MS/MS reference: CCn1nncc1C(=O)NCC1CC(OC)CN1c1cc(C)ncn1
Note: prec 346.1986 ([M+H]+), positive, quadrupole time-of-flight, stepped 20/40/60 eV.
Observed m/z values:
- high [30-100%]: 134.0720 [C7H8N3+],174.1034 [C10H12N3+],206.1298 [C11H16N3O+],249.1356 [C12H17N4O2+],346.1992 [C16H24N7O2+]
- mid [5-30%]: 217.1094 [C11H13N4O+],223.1559 [C11H19N4O+]
CCS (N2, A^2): 184.8
